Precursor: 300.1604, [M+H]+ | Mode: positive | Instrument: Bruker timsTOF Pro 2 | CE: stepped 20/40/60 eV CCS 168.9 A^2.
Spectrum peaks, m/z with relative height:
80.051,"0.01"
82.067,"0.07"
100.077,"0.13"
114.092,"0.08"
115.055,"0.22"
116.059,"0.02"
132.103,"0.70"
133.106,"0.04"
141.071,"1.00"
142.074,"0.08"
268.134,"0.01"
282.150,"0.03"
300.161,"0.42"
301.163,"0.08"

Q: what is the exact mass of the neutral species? 299.1521
Precursor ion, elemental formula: C18H22NO3+
Which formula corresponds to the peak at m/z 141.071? C11H9+
The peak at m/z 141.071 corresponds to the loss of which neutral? C7H13NO3
Formula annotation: C18H21NO3
Proposed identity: 1-[(2S,4R)-2-(hydroxymethyl)-4-methoxypyrrolidin-1-yl]-2-(naphthalen-1-yl)ethan-1-one
Best-matching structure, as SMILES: COC1CC(CO)N(C(=O)Cc2cccc3ccccc23)C1
